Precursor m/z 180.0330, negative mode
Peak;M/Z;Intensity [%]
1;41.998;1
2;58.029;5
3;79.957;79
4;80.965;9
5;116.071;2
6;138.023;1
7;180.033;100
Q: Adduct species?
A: [M-H]-
Q: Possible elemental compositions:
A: C6H4FN5O (+1.6 ppm), C8H8ClN3 (-2.2 ppm), C5H11NO4S (-3.3 ppm); 4 CHNOPSFCl formulas within 5 ppm
Q: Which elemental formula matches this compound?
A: C5H11NO4S
Q: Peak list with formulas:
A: 80.965 HO3S-, 79.957 O3S-, 58.029 C2H4NO-
Q: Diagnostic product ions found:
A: 79.957 = SO3 radical anion
Q: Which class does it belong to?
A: Organosulfonic acids and derivatives
Q: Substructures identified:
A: amide; sulfonic acid
Q: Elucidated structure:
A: CC(=O)NCCCS(=O)(=O)O
Q: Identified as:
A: Acamprosate
Q: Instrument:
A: Orbitrap ID-X
Q: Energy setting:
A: merged NCE 20/45/60
